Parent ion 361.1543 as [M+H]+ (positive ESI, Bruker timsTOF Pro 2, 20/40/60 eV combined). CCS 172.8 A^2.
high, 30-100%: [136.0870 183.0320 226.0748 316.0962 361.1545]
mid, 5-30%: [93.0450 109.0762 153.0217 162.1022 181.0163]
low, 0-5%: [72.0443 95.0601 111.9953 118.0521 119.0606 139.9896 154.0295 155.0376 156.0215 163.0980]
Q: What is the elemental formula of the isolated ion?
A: C17H22ClN6O+
Q: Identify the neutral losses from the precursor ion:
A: C2H7N (dimethylamine or ethylamine) to 316.0962
Q: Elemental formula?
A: C17H21ClN6O
Q: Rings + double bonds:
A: 10
Q: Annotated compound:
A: 5-chloro-N,N-dimethyl-6-[4-(3-methylpyrazin-2-yl)piperazin-1-yl]pyridine-3-carboxamide
Q: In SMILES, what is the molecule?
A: Cc1nccnc1N1CCN(c2ncc(C(=O)N(C)C)cc2Cl)CC1
